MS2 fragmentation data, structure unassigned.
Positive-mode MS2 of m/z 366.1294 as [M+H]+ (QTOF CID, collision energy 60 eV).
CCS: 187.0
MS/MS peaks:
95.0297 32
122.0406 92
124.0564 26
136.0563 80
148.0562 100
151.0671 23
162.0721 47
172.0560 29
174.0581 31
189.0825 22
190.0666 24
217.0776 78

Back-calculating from [M+H]+, 366.1294 - 1.0073 yields a neutral mass of 365.1221 Da.
Exam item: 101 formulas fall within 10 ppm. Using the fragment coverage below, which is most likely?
C17H18ClF2N5 +0.7 ppm, 100%
C10H20FN9OS2 +1.4 ppm, 100%
C13H19F3N5O2P -2.0 ppm, 100%
C15H14F3N7O +2.5 ppm, 100%
C17H20FN3O3S +3.2 ppm, 100%
Candidates C17H20FN3O3S and C17H18ClF2N5 share identical fragment coverage; final call C17H20FN3O3S (+3.2 ppm, RDBE 9).
Formulas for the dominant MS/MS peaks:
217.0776 C12H10FN2O+, loss of C5H11NO2S
189.0825 C11H10FN2+, loss of C6H11NO3S
172.0560 C11H7FN+, loss of C6H14N2O3S
95.0297 C6H4F+, loss of C11H17N3O3S
Fragmentation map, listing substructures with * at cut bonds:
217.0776 *C(=O)c1c(C)nn(-c2ccc(F)cc2)c1C
189.0825 *c1c(C)nn(-c2ccc(F)cc2)c1C
95.0297 *c1ccc(F)cc1
The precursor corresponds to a C17H20FN3O3S species with structure c1(C)nn(-c2ccc(F)cc2)c(C)c1C(=O)N1CCS(=O)(=O)C(C)C1.
